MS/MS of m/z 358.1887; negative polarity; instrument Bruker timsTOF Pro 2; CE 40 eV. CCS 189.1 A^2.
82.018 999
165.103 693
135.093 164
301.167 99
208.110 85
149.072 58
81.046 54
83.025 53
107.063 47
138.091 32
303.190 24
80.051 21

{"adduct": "[M-H]-", "formula": "C18H25N5O3", "smiles": "C1(Oc2cn[nH]c2)CCCC1NC(=O)c1cnn(C2CCOCC2)c1C"}
